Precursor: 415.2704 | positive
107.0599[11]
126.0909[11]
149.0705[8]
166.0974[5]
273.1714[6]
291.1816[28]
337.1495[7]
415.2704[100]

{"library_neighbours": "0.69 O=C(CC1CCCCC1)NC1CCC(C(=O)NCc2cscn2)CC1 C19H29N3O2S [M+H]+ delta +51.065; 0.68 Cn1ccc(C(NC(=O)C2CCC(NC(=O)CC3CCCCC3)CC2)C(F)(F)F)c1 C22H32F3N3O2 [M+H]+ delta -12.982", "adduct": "[M+H]+", "formula": "C23H34N4O3", "precursor_ion": "C23H35N4O3+", "fragments": "291.1816 C15H23N4O2+; 126.0909 C7H12NO+; 107.0599 C6H7N2+", "rdbe": "9", "smiles": "CC(=O)Nc1ccc(CNC(=O)C2CCC(NC(=O)CC3CCCCC3)CC2)cn1", "instrument": "Orbitrap ID-X", "collision_energy": "NCE 20"}
